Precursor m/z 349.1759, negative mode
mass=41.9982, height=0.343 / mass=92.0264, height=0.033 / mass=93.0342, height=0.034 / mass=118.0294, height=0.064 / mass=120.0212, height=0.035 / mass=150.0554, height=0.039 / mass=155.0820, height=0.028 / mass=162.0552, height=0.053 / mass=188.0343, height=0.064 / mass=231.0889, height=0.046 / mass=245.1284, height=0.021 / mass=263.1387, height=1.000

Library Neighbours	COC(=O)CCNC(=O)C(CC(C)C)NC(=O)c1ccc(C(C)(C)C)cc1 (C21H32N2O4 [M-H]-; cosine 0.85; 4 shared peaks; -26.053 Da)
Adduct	[M-H]-
Formula	C18H26N2O5
Diagnostic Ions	41.9982 = cyanate
Smiles	C(=O)(NCCC(=O)OC)C(CC(C)C)NC(=O)c1ccc(OC)cc1
Instrument	Orbitrap ID-X, MSn scans merged into one pseudo-MS2
Collision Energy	merged NCE 15/20/40/60
